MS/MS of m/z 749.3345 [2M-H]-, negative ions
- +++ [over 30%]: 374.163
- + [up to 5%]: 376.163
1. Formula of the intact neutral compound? C20H26ClN3O2
2. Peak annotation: 374.163 C20H25ClN3O2-
3. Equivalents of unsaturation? 9
4. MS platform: Bruker timsTOF Pro 2
5. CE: 20 eV
6. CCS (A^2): 278.9
